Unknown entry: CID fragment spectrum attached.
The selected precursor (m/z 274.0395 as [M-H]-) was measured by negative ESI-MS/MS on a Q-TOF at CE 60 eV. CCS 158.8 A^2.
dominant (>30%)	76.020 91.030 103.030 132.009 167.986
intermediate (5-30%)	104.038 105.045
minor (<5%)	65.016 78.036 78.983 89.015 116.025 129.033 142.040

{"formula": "C13H10ClN3O2", "groups": "amide, phenol, nitrile, benzene ring, aryl chloride", "smiles": "Cn1cc(C#N)cc1C(=O)Nc1ccc(Cl)cc1O"}
